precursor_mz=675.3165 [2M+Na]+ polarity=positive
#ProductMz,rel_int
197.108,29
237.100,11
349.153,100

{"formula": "C19H22N2O3", "precursor_ion": "C38H44N4NaO6+", "smiles": "O=C(OCc1nn(-c2ccccc2)c2c1CCC2)C1(O)CCCC1", "instrument": "Bruker timsTOF Pro 2", "collision_energy": "20/40/60 eV combined", "ccs": "249.7"}
